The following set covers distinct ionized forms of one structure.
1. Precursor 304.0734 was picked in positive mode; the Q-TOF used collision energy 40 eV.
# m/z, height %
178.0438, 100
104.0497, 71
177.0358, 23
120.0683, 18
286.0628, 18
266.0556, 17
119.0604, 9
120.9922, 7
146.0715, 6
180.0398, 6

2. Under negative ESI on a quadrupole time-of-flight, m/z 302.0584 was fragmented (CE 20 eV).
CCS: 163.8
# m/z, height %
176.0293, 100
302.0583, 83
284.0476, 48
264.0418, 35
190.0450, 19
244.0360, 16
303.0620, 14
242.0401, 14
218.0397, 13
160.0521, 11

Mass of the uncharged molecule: 303.0661 from 304.0734 as [M+H]+, 303.0657 from 302.0584 as [M-H]-.
MolecularFormula: C12H12F3N3OS
Note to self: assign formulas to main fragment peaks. from the [M-H]- precursor, 284.0476 C12H9F3N3S-, 242.0401 C12H8N3OS-, 218.0397 C10H8N3OS-, 190.0450 C9H8N3S-, 176.0293 C8H6N3S-
Canonical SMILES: OC(CSc1nnc(-c2ccccc2)[nH]1)CC(F)(F)F
